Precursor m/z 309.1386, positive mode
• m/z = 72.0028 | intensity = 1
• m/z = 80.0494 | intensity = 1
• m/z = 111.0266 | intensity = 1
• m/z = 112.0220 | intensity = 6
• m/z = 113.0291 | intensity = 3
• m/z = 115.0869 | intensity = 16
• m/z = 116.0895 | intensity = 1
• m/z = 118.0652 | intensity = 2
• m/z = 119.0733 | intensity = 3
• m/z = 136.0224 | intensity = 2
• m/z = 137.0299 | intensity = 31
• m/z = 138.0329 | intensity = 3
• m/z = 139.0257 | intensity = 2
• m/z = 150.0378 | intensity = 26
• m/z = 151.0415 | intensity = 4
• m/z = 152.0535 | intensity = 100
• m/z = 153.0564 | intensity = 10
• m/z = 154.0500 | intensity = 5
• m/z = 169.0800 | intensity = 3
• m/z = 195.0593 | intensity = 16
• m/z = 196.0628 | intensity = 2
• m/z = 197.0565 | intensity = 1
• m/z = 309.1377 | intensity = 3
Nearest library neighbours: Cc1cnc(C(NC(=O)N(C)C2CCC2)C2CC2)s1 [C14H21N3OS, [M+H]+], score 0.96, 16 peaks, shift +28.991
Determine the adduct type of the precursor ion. [M+H]+
Formula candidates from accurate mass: C12H14F2N8 (+1.2 ppm), C14H26ClO3P (+1.7 ppm), C14H20N4O2S (+2.0 ppm), C14H17FN4O3 (+9.3 ppm); 35 CHNOPSFCl formulas within 10 ppm
Anyone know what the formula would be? C14H20N4O2S
Formula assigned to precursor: C14H21N4O2S+
Formula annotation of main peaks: 195.0593 C9H11N2OS+, 152.0535 C8H10NS+, 150.0378 C8H8NS+, 137.0299 C7H7NS+, 115.0869 C5H11N2O+, 113.0291 C5H7NS+, 112.0220 C5H6NS+
Candidate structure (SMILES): Cc1csc(C(NC(=O)NC2CCN(C)C2=O)C2CC2)n1
Compound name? 1-[cyclopropyl(4-methyl-1,3-thiazol-2-yl)methyl]-3-(1-methyl-2-oxopyrrolidin-3-yl)urea
Instrument: Bruker timsTOF Pro 2
Collision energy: stepped 20/40/60 eV
CCS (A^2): 169.8
